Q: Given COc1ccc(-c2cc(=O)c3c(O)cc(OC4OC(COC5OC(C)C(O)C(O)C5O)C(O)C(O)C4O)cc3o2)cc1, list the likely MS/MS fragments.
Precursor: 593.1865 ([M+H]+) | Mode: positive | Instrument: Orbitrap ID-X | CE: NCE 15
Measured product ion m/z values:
285.076 <37> [C16H13O5+] 447.128 <100> [C22H23O10+] 593.187 <12> [C28H33O14+]
